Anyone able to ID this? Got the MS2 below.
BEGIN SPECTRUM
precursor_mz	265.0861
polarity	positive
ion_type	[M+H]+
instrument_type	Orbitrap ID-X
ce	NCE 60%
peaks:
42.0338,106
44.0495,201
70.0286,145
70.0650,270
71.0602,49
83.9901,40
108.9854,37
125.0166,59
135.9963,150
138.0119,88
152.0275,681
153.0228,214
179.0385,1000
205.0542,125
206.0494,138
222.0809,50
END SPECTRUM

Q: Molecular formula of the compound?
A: C10H12N6OS
Q: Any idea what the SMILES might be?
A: NC(=O)N1CCN(c2ncnc3scnc23)CC1
